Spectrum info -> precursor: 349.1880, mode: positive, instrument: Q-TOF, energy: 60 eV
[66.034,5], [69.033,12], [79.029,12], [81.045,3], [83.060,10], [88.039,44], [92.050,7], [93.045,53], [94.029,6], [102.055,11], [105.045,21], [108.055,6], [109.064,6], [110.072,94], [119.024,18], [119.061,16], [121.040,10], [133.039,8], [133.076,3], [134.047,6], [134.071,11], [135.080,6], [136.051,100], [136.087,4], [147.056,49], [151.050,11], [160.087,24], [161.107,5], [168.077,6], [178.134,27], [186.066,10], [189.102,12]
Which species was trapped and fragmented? [M+H]+
Neutral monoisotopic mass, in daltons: 348.1798
Candidate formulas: C17H30ClFN2S (+1.4 ppm), C17H24N4O4 (+2.8 ppm), C22H24N2O2 (-8.8 ppm); 39 CHNOPSFCl formulas within 10 ppm
Provide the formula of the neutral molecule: C17H24N4O4
Give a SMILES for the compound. COC(=O)NC(CC(C)C)C(=O)Nc1ccc(NC(=O)C2CC2)nc1
